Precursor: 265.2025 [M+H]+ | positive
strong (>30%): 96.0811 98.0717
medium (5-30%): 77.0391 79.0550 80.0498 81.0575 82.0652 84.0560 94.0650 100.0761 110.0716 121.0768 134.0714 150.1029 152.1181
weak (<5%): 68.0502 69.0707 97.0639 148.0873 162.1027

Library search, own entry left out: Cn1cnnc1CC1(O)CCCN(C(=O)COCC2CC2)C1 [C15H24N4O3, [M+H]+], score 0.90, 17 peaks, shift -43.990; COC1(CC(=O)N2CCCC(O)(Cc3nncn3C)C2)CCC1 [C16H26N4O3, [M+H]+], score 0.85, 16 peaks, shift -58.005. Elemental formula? C14H24N4O. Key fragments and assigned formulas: 98.0717 C4H8N3+, 96.0811 C6H10N+, 84.0560 C3H6N3+. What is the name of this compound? 3-[(4-methyl-4H-1,2,4-triazol-3-yl)methyl]-1-(3-methylbut-2-en-1-yl)piperidin-3-ol. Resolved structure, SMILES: CC(C)=CCN1CCCC(O)(Cc2nncn2C)C1. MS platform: Bruker timsTOF Pro 2. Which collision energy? 60 eV. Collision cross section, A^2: 162.6.
